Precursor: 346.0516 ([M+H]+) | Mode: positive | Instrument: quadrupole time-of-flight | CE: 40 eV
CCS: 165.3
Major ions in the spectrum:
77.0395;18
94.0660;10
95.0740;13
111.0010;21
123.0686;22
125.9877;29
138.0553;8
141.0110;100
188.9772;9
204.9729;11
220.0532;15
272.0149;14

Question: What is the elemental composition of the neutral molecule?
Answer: C14H16ClNO5S
Question: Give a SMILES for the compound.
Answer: C1CC2CC(C(=O)O)C1N2S(=O)(=O)c1cc(OC)ccc1Cl
